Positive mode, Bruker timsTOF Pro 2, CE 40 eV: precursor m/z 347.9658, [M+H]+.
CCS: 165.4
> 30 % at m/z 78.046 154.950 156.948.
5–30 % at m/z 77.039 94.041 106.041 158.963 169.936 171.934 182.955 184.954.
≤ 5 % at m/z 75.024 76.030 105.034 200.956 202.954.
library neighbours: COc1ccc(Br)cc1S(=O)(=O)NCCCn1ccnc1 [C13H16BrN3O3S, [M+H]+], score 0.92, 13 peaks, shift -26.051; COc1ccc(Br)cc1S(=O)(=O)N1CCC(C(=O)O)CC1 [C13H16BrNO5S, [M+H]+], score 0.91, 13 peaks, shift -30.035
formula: C10H10BrN3O4S
fragments: 154.950 C6H4Br+, 78.046 C6H6+, 77.039 C6H5+
diagnostic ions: 77.039 = phenyl
smiles: COc1ccc(Br)cc1S(=O)(=O)Nc1noc(C)n1
